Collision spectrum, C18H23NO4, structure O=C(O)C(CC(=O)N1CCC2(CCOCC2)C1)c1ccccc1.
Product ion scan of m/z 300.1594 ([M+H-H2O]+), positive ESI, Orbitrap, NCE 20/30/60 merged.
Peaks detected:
79.054 = 29 = C6H7+
81.070 = 20 = C6H9+
131.050 = 25 = C9H7O+
138.092 = 28 = C8H12NO+
168.102 = 100 = C9H14NO2+
300.160 = 84 = C18H22NO3+
